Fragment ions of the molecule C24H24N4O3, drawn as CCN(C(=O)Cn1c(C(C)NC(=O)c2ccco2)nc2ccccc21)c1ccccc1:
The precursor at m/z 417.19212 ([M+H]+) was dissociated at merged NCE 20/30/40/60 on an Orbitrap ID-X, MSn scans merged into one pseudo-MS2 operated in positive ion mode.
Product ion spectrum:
peak_mz = 79.05415 91.05412 106.06505 134.09631 157.07588 162.09124 306.15998 417.19175
int = 9 19 35 33 11 19 100 36
ann = [C6H7+] [C7H7+] [C7H8N+] [C9H12N+] [C10H9N2+] [C10H12NO+] [C19H20N3O+] [C24H25N4O3+]
